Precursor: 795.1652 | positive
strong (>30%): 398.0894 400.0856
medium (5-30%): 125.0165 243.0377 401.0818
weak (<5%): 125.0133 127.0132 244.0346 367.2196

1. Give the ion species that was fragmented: [2M+H]+
2. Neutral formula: C18H15ClF3N3O2
3. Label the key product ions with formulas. 243.0377 C10H6F3N2O2+
4. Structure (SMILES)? C(n1c(=O)[nH]c2cc(C(=O)N(C)Cc3ccccc3Cl)ccc21)C(F)(F)F
5. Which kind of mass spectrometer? Bruker timsTOF Pro 2
6. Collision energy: 20/40/60 eV combined
7. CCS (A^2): 259.8
